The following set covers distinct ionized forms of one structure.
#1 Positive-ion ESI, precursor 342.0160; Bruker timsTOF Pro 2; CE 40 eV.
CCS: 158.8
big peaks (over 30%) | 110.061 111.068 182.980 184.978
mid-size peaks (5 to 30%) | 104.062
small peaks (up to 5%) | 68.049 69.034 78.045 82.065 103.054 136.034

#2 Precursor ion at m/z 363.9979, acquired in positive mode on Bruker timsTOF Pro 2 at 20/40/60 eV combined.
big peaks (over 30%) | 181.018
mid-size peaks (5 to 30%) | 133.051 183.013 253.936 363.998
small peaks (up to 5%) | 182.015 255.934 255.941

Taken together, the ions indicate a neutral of 341.0087 from 342.0160 as [M+H]+; 341.0087 from 363.9979 as [M+Na]+.
{"formula": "C14H16BrNO2S", "fragments": "from the [M+H]+ precursor, 182.980 C8H8Br+; 111.068 C6H9NO+; 110.061 C6H8NO+; 104.062 C8H8+; 68.049 C4H6N+", "smiles": "Cc1cc(Br)ccc1CS(=O)Cc1nc(C)c(C)o1", "name": "2-{[(4-bromo-2-methylphenyl)methanesulfinyl]methyl}-4,5-dimethyl-1,3-oxazole"}
